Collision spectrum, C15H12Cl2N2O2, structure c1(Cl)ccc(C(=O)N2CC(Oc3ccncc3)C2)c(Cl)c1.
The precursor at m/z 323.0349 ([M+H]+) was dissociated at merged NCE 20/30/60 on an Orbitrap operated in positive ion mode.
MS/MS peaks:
57.033   3 = C3H5O+; 96.044   2 = C5H6NO+; 171.972   9 = C7H4Cl2N+; 172.956   100 = C7H3Cl2O+; 185.987   5 = C8H6Cl2N+; 197.987   8 = C9H6Cl2N+; 227.998   40 = C10H8Cl2NO+; 267.993   6;
323.035   26 = C15H13Cl2N2O2+
